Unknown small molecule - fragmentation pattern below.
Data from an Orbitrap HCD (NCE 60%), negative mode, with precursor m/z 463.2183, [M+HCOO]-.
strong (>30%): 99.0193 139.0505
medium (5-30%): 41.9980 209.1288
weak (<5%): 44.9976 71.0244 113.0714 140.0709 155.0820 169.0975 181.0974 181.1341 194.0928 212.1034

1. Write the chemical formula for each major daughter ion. 139.0505 C6H7N2O2-, 99.0193 C3H3N2O2-, 41.9980 CNO-
2. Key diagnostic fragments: 41.9980 = cyanate
3. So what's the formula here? C21H30N4O5
4. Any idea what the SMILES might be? CC(C)CC(NC(=O)C1CCCN1C(=O)OCc1ccccc1)C(=O)NCC(N)=O
5. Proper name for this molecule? Z-Pro-leu-gly-NH2
